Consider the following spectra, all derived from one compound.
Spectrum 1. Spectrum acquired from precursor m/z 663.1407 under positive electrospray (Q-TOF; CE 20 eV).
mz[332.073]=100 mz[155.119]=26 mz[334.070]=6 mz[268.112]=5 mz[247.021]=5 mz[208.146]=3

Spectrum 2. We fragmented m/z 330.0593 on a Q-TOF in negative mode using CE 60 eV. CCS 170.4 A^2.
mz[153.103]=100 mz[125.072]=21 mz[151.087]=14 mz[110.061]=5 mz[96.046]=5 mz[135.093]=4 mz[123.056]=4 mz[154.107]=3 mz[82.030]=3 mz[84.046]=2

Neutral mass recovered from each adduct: 331.0667 from 663.1407 as [2M+H]+, 331.0666 from 330.0593 as [M-H]-.
MolecularFormula:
C12H17N3O4S2
Peak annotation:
from the [2M+H]+ precursor, 332.073 C12H18N3O4S2+, 247.021 C8H11N2O3S2+, 155.119 C8H15N2O+
Any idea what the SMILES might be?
Cc1[nH]c(=O)sc1S(=O)(=O)N1CCCC1C(=O)NC1CC1
